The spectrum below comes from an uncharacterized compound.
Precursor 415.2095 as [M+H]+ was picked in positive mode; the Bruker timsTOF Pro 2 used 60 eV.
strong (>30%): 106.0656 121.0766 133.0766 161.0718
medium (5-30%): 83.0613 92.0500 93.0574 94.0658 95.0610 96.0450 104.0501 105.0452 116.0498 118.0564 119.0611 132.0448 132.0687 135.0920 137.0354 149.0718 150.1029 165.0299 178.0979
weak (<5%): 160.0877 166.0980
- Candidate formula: C20H26N6O4
- Which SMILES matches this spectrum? Cc1ncc([N+](=O)[O-])cc1C(=O)NCC1CC(=O)N(C(C)(C)C)C1c1cnn(C)c1
